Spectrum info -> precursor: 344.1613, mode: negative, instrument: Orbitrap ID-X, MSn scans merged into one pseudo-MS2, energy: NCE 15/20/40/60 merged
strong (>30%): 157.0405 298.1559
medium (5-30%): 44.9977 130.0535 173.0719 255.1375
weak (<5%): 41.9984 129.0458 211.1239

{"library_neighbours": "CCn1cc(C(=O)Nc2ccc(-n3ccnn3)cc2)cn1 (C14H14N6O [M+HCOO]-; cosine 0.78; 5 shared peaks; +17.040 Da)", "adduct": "[M+HCOO]-", "neutral_mass": "299.1634", "formula": "C17H21N3O2", "fragments": "298.1559 C17H20N3O2-, 173.0719 C10H9N2O-, 157.0405 C9H5N2O-, 130.0535 C8H6N2-, 129.0458 C8H5N2-", "smiles": "Cc1ncc(-c2ccc(NC(=O)CCC3CCNC3)cc2)o1"}
